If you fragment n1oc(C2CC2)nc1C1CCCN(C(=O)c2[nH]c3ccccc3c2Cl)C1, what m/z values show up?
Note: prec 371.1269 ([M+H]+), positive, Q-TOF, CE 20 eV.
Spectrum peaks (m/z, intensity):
178.007 / 69 [C9H5ClNO+]; 194.129 / 999 [C10H16N3O+]; 220.108 / 673 [C11H14N3O2+]; 371.128 / 291 [C19H20ClN4O2+]
